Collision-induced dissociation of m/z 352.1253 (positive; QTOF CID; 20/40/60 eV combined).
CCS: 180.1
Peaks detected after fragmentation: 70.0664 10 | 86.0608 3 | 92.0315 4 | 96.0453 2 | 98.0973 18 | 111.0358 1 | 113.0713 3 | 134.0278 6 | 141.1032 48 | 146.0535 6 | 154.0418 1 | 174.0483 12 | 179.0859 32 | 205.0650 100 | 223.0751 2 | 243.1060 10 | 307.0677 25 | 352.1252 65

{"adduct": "[M+H]+", "precursor_ion": "C12H20F2N5O3S+", "fragments": "307.0677 C10H13F2N4O3S+; 243.1060 C10H13F2N4O+; 205.0650 C7H13N2O3S+; 174.0483 C6H6F2N3O+; 70.0664 C4H8N+", "neutral_losses": "C2H7N (dimethylamine or ethylamine) to 307.0677", "formula": "C12H19F2N5O3S", "smiles": "CCNS(=O)(=O)C1CCN(C(=O)Nc2cnn(CC(F)F)c2)C1"}
